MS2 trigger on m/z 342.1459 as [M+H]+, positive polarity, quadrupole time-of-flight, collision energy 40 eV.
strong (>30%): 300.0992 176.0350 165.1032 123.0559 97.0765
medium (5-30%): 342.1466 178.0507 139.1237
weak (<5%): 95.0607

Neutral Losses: C3H6 (propene) to 300.0992
Formula: C18H19N3O4
Groups: carboxylic acid, amide, benzene ring, furan, pyrazole
Smiles: C(=O)(Nc1ccc2oc(C(=O)O)cc2c1)c1c(C)nn(CCC)c1C
